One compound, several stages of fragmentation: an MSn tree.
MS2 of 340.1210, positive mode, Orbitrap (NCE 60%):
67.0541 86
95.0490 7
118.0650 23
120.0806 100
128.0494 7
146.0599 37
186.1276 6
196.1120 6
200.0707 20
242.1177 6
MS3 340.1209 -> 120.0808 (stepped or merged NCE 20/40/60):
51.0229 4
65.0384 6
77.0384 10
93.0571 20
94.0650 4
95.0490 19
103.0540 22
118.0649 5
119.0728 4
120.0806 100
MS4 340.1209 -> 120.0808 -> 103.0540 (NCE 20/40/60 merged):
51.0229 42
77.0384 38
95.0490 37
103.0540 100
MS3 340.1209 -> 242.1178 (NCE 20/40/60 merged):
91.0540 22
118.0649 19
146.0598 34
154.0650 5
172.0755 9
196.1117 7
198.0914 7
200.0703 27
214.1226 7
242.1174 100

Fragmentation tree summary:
C16H22NO5S+ -(C8H12O5S)-> C8H10N+ -(H3N)-> C8H7+
C16H22NO5S+ -(CH6O3S)-> C15H16NO2+
Q: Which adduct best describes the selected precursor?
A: [M+H]+
Q: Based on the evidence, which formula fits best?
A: C16H21NO5S
Q: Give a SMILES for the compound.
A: CS(=O)(=O)CCc1ccc(NC(=O)C2(C(=O)O)CCCC2)cc1
